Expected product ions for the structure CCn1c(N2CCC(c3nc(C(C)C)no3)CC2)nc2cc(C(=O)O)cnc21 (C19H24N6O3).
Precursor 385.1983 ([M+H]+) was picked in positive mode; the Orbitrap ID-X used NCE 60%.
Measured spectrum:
Intense at m/z 191.0563 [C8H7N4O2+]; 219.0877 [C10H11N4O2+].
Moderate at m/z 164.0454 [C7H6N3O2+]; 217.0721 [C10H9N4O2+]; 245.1032 [C12H13N4O2+].
Faint at m/z 67.0541 [C5H7+]; 179.0560; 243.0871 [C12H11N4O2+]; 244.0949; 255.0869 [C13H11N4O2+]; 273.0971; 273.1347 [C14H17N4O2+].
